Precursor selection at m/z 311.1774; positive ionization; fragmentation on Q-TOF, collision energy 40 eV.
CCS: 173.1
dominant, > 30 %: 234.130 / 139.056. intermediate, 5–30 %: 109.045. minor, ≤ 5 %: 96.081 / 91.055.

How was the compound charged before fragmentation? [M+H]+. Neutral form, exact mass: 310.1693. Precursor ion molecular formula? C16H24FN2O3+. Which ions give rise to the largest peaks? 234.130 C14H17FNO+, 139.056 C8H8FO+, 109.045 C7H6F+, 96.081 C6H10N+. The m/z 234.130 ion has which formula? C14H17FNO+. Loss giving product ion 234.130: C2H7NO2. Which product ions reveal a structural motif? 109.045 = fluorobenzyl. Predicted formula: C16H23FN2O3. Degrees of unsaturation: 6. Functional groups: amide, alcohol, methoxy, tertiary amine, benzene ring, piperidine, aryl fluoride. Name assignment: 2-{1-[(3-fluoro-5-methoxyphenyl)methyl]-3-hydroxypiperidin-3-yl}-N-methylacetamide. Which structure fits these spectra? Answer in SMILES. CNC(=O)CC1(O)CCCN(Cc2cc(F)cc(OC)c2)C1.
